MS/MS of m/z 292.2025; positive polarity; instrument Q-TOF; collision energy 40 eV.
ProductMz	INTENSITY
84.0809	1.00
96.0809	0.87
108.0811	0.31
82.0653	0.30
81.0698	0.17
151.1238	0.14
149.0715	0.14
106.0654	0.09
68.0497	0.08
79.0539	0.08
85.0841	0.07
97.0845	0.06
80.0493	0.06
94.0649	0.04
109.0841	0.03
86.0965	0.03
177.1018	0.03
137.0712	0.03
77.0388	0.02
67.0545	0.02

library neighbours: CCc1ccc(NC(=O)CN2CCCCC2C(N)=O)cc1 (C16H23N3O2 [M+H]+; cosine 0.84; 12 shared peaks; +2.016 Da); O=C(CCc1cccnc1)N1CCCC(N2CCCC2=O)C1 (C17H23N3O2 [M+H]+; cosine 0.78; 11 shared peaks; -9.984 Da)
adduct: [M+H]+
neutral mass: 291.1947
candidate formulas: C9H25N9S (-0.5 ppm), C16H25N3O2 (+1.9 ppm), C13H29N3O2S (-9.7 ppm); 8 CHNOPSFCl formulas within 10 ppm
formula: C16H25N3O2
rdbe: 6
groups: alcohol; urea; piperidine
smiles: O=C(NC1CCC(O)CC1)N1CCC(n2cccc2)CC1
